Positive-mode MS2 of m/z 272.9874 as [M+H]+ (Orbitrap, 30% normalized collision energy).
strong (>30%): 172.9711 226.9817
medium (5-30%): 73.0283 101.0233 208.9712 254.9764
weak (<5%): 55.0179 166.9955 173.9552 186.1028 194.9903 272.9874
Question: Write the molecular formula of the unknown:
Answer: C9H9BrN2O3
Question: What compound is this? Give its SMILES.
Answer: O=C(O)CCC(=O)Nc1ccc(Br)cn1
Question: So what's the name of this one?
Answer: Bikinin
